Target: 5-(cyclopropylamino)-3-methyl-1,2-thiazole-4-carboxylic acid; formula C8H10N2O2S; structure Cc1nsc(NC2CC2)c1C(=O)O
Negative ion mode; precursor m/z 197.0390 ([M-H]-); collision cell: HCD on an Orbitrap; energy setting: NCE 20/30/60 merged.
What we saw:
40.0189 = 4
56.9800 = 12
57.9753 = 2
65.0141 = 3
70.9830 = 13
71.9909 = 44
80.0502 = 2
96.9862 = 4
98.0064 = 10
112.0096 = 24
113.0174 = 100
117.0454 = 15
153.0485 = 23
161.0348 = 15
197.0385 = 4
